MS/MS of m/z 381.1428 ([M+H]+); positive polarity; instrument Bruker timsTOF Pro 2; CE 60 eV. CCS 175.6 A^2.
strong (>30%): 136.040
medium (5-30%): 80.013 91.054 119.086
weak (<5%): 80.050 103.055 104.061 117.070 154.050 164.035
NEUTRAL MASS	380.1348
PRECURSOR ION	C19H20F3N2O3+
FRAGMENTS	119.086 C9H11+, 91.054 C7H7+, 80.013 C4H2NO+
DIAGNOSTIC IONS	91.054 = benzyl/tropylium
FORMULA	C19H19F3N2O3
RDBE	10
GROUPS	amide, benzene ring, pyridine, trifluoromethyl
NAME	N-[2-(4-methylphenyl)ethyl]-N-(2,2,2-trifluoroethyl)-2H,3H-[1,4]dioxino[2,3-b]pyridine-6-carboxamide
SMILES	C(Cc1ccc(C)cc1)N(CC(F)(F)F)C(=O)c1ccc2c(n1)OCCO2
